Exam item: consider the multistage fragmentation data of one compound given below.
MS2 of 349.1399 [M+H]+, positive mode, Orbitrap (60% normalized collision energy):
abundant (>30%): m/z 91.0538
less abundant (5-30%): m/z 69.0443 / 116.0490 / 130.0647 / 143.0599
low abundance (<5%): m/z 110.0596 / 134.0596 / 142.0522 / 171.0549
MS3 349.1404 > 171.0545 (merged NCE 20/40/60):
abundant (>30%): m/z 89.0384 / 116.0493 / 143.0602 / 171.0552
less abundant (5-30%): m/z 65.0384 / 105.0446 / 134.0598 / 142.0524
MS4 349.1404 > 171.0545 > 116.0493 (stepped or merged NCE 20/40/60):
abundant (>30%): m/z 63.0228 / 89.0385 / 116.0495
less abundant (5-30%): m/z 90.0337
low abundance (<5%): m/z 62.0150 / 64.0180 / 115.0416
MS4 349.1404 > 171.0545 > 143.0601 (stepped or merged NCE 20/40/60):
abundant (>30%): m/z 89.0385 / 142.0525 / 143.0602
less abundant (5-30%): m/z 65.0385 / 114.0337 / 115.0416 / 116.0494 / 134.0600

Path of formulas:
C18H17N6O2+ -(C8H10N4O)-> C10H7N2O+ -(C2HNO)-> C8H6N+
C18H17N6O2+ -(C8H10N4O)-> C10H7N2O+ -(CO)-> C9H7N2+
formula: C18H16N6O2
smiles: CC1=C(C(=O)OCc2ccccc2)C(c2ccccn2)n2nnnc2N1
